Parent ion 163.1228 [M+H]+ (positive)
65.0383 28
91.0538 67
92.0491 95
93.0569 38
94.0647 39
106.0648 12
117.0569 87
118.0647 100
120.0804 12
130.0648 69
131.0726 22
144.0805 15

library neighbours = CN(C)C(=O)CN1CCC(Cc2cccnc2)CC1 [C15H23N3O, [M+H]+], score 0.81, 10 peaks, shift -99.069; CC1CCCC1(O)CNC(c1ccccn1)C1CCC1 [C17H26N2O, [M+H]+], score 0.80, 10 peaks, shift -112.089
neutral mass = 162.1157
candidate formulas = C10H14N2 (-1.1 ppm)
formula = C10H14N2
fragments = 130.0648 C9H8N+, 118.0647 C8H8N+, 117.0569 C8H7N+, 92.0491 C6H6N+, 91.0538 C7H7+
smiles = c1cncc(C2CCCCN2)c1
reported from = Nicotiana glauca, Anabasis aphylla, Nicotiana tabacum, among others
instrument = Orbitrap ID-X
collision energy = NCE 60
